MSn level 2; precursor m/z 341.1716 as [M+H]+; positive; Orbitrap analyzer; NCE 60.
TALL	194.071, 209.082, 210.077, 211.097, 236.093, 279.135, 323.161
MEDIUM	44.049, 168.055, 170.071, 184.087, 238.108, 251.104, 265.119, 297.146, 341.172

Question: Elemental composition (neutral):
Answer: C17H20N6O2
Question: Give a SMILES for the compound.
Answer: c1(NCCO)nc(N2CCOCC2)c2cnn(-c3ccccc3)c2n1
